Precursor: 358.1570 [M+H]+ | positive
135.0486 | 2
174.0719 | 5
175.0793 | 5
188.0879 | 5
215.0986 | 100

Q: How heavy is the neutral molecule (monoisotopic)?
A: 357.1489
Q: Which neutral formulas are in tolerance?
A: C19H20FN3O3 (+2.4 ppm), C16H25Cl2N5 (+2.9 ppm), C13H29Cl2N5S (-6.6 ppm), C12H17F2N9O2 (+6.7 ppm), C10H24ClN7O5 (-8.5 ppm); 68 CHNOPSFCl formulas within 10 ppm
Q: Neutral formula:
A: C19H20FN3O3
Q: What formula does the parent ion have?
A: C19H21FN3O3+
Q: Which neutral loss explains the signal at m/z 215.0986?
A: C6H9NO3
Q: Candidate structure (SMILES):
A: O=C1CCC(C(=O)OCc2nn(-c3ccc(F)cc3)c3c2CCC3)CN1
Q: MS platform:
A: Bruker timsTOF Pro 2
Q: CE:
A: 40 eV
Q: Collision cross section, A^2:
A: 182.8
